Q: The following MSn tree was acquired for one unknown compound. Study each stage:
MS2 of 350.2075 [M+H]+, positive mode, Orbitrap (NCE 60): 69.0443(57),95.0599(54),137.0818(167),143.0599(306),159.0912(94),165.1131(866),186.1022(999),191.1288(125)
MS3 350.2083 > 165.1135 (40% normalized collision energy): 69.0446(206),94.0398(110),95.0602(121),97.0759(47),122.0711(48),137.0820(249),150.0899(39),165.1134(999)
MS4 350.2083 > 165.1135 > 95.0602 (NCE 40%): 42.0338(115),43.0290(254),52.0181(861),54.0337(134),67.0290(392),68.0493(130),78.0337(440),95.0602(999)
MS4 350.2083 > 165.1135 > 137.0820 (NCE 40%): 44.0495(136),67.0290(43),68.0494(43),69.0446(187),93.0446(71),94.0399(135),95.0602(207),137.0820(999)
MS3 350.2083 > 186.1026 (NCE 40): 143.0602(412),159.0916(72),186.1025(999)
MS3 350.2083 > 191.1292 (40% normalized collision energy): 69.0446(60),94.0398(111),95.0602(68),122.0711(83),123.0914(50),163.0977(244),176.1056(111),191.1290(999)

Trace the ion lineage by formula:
C19H24N7+ -(C11H11N3)-> C8H13N4+ -(C2H4)-> C6H9N4+
C19H24N7+ -(C8H12N4)-> C11H12N3+
C19H24N7+ -(C9H9N3)-> C10H15N4+
FORMULA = C19H23N7
SMILES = N1(c2nc3ccccc3nc2C)CCN(c2nccc(NCC)n2)CC1
